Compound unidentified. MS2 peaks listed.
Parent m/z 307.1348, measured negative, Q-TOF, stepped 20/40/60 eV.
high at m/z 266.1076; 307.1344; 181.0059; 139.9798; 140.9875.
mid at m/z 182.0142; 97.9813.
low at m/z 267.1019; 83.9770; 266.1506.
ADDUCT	[M-H]-
FORMULA	C13H20N6OS
SMILES	Cc1nn2c(SCCC3CCCCN3C)nnc2nc1O
